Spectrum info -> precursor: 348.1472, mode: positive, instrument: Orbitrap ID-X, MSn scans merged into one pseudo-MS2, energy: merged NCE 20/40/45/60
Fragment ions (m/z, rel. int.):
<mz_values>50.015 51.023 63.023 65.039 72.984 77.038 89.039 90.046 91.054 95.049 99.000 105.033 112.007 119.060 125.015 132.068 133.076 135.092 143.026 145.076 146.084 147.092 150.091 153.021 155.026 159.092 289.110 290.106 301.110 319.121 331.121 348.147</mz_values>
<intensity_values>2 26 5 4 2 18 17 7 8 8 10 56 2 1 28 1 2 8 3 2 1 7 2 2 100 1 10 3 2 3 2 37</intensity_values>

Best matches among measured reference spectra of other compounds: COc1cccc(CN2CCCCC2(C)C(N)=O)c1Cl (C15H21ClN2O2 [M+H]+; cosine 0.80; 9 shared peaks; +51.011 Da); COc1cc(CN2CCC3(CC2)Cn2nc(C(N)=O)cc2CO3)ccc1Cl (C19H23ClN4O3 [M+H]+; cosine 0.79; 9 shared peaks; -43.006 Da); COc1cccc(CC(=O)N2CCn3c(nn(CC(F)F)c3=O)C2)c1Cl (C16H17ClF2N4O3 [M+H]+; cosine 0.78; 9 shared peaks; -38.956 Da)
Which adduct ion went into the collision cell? [M+H]+
Give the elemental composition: C18H22ClN3O2
Fragment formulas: 289.110 C16H18ClN2O+, 155.026 C8H8ClO+, 125.015 C7H6Cl+, 105.033 C7H5O+, 99.000 C5H4Cl+, 89.039 C7H5+, 77.038 C6H5+, 51.023 C4H3+
Diagnostic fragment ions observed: 125.015 = chlorobenzyl; 91.054 = benzyl/tropylium; 77.038 = phenyl
Suggested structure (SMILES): COc1cccc(Cn2cnc3c2CCNC32CCOCC2)c1Cl
